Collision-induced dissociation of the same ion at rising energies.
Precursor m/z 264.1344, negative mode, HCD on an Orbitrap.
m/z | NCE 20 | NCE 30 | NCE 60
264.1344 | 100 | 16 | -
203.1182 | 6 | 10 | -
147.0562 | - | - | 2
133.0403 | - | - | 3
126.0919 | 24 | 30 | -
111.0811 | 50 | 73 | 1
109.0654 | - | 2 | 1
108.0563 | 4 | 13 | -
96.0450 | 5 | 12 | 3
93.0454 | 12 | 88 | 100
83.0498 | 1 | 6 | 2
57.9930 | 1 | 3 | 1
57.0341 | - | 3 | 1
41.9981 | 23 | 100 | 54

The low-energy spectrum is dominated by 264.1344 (C13H18N3O3-), the high-energy spectrum by 93.0454 (C5H5N2-).
ADDUCT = [M-H]-
FRAGMENTS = 203.1182 C12H15N2O-, 126.0919 C7H12NO-, 111.0811 C7H11O-, 96.0450 C5H6NO-, 93.0454 C5H5N2-, 41.9981 CNO-
FORMULA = C13H19N3O3
CLASS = Organoheterocyclic compounds / Pyridines and derivatives
SMILES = O=C(CCCCCCC(=O)Nc1cccnc1)NO
NAME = pyroxamide
